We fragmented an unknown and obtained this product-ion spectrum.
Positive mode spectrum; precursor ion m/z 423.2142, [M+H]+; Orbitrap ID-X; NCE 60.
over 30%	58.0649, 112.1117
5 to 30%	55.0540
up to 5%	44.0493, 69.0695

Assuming [M+H]+, subtracting the adduct gives 423.2142 - 1.0073 = 422.2069 Da for the neutral.
The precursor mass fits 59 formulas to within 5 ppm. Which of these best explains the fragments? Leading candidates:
C21H34Cl2F2N2 +0.5 ppm, 100%
C22H26N6O3 +0.7 ppm, 100%
C14H27F5N6O3 +1.1 ppm, 100%
C18H31FN2O8 +1.1 ppm, 100%
Tied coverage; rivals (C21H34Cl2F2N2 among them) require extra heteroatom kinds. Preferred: C22H26N6O3, +0.7 ppm, RDBE 13.
Explained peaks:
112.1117 C7H14N+, loss of C15H13N5O3
58.0649 C3H8N+, loss of C19H19N5O3
55.0540 C4H7+, loss of C18H20N6O3
44.0493 C2H6N+, loss of C20H21N5O3
Interpreted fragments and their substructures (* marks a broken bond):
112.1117 *CN1CCCCCC1
This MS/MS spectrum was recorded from O=C(CN1CCCCCC1)Nc1ccc(NC(=O)Cn2nc3ccccn3c2=O)cc1, which has the formula C22H26N6O3.
